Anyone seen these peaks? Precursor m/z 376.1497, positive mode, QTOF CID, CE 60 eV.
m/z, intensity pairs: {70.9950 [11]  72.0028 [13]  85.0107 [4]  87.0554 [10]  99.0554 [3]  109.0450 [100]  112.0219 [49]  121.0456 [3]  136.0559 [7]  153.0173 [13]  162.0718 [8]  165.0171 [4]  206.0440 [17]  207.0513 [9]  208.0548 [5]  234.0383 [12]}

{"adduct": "[M+H]+", "formula": "C19H22FN3O2S", "smiles": "CCCC1C(=O)NCCN1C(=O)c1sc(Cc2ccc(F)cc2)nc1C"}
